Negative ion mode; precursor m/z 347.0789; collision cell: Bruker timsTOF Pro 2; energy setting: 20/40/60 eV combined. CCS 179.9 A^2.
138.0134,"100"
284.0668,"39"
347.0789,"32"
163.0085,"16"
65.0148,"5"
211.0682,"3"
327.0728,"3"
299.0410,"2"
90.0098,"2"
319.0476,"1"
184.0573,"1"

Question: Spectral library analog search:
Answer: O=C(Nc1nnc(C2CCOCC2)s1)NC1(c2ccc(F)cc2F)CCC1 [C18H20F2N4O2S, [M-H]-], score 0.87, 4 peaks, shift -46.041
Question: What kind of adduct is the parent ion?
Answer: [M-H]-
Question: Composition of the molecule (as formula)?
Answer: C16H14F2N4OS
Question: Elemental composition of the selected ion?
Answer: C16H13F2N4OS-
Question: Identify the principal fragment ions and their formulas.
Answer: 284.0668 C15H11FN3S-, 163.0085 C6H3N4S-, 138.0134 C5H4N3S-
Question: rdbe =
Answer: 11
Question: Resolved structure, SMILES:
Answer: Cc1nsc(NC(=O)NC2(c3c(F)cccc3F)CCC2)c1C#N
